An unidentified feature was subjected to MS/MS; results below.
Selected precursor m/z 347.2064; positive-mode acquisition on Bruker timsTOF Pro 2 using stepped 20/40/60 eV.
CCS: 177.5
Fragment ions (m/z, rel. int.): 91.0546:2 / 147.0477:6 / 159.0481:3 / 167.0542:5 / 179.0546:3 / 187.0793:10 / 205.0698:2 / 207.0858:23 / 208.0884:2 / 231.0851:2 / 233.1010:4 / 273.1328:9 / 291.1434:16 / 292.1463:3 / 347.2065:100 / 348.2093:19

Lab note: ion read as [M+H]+, so M = 347.2064 - 1.0073 = 346.1991 Da.
30 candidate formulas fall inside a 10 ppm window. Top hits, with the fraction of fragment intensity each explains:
C16H25F3N4O +3.1 ppm, 78%
C19H24F2N4 +6.4 ppm, 80%
C21H30O2S +7.1 ppm, 78%
Fragment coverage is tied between C16H25F3N4O and C19H24F2N4; the assignment is C16H25F3N4O (+3.1 ppm, RDBE 5).
How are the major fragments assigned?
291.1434 C12H18F3N4O+, loss of butene (C4H8)
273.1328 C12H16F3N4+, loss of C4H10O
233.1010 C9H12F3N4+, loss of C7H14O
207.0858 C7H10F3N4+, loss of C9H16O
187.0793 C7H9F2N4+, loss of C9H17FO
Assign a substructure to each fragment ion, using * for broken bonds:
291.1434 *n1c(CC(F)(F)F)nnc1N1CC(C)OC2(CCC2)C1
Output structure c1(CC(F)(F)F)nnc(N2CC(C)OC3(CCC3)C2)n1CC(C)C, formula C16H25F3N4O.
